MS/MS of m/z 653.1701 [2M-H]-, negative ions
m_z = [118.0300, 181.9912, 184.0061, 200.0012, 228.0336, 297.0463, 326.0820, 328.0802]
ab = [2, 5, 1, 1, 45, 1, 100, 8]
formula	C13H17N3O5S
smiles	O=C1CN(S(=O)(=O)c2cccc(C(=O)NOCC)c2)CCN1
instrument	Bruker timsTOF Pro 2
collision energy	40 eV
ccs	233.2
